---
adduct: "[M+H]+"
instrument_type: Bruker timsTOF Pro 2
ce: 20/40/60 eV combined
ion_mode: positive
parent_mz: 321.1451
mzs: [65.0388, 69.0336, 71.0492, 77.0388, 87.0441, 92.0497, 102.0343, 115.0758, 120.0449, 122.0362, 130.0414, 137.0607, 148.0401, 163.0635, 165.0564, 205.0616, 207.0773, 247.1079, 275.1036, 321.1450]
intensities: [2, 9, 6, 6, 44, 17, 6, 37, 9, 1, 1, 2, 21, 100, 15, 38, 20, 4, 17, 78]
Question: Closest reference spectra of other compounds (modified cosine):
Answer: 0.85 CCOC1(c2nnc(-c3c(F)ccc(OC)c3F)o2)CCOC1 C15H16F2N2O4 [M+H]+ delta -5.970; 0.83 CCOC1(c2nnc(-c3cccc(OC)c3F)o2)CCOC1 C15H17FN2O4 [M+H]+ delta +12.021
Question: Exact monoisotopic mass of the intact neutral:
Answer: 320.1372
Question: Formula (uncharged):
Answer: C16H20N2O5
Question: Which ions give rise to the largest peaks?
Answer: 205.0616 C10H9N2O3+; 115.0758 C6H11O2+; 87.0441 C4H7O2+
Question: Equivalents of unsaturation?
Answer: 8
Question: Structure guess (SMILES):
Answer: CCOC1(c2nnc(-c3ccc(OC)c(OC)c3)o2)CCOC1
